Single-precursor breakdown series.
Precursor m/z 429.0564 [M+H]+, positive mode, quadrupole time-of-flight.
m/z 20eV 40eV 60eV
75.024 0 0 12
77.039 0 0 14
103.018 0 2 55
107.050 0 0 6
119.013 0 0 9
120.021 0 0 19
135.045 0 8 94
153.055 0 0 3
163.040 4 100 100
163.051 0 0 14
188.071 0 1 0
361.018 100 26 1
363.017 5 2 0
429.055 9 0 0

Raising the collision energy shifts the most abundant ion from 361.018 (C16H14BrN2O3+) to 163.040 (C9H7O3+).
- Which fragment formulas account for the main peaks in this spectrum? 361.018 C16H14BrN2O3+, 163.040 C9H7O3+, 135.045 C8H7O2+, 103.018 C7H3O+, 77.039 C6H5+, 75.024 C6H3+
- Neutral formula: C19H17BrN4O3
- Report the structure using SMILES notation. COC(=O)c1ccc(C(=O)N(CCn2ccnc2)c2ccc(Br)cn2)cc1
- Name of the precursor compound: methyl 4-[(5-bromopyridin-2-yl)[2-(1H-imidazol-1-yl)ethyl]carbamoyl]benzoate
